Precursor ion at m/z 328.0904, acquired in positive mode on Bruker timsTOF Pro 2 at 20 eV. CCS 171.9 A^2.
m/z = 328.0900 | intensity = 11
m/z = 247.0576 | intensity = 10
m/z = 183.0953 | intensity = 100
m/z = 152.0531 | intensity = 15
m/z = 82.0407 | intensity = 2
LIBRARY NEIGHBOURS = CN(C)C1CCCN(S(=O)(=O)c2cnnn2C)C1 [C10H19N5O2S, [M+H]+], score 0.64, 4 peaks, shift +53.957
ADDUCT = [M+H]+
NEUTRAL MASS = 327.0824
FORMULA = C12H17N5O2S2
FRAGMENTS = 247.0576 C9H15N2O2S2+, 183.0953 C9H15N2S+, 152.0531 C8H10NS+
SMILES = Cc1nc2c(s1)C(N(C)S(=O)(=O)c1cn(C)nn1)CCC2
